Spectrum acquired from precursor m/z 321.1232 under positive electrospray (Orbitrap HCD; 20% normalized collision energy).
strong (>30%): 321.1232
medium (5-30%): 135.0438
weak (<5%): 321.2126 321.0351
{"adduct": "[M+H]+", "candidate_formulas": "C19H16N2O3 (-0.5 ppm), C9H14F2N8O3 (+0.7 ppm), C8H18F2N4O7 (+4.9 ppm); 29 CHNOPSFCl formulas within 5 ppm", "formula": "C19H16N2O3", "precursor_ion": "C19H17N2O3+", "fragments": "135.0438 C8H7O2+", "class": "Isoquinolines and derivatives / Isoquinolones and derivatives", "smiles": "COc1ccccc1C(=O)N1CCn2c1cc1ccccc1c2=O"}
